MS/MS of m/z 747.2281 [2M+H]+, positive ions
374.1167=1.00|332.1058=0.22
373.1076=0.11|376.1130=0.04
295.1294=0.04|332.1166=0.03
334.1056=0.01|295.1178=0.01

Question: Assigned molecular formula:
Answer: C18H19N3O4S
Question: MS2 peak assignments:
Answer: 374.1167 C18H20N3O4S+
Question: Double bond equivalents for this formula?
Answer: 11
Question: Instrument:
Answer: Bruker timsTOF Pro 2
Question: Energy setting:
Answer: 40 eV
Question: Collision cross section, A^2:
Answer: 254.8
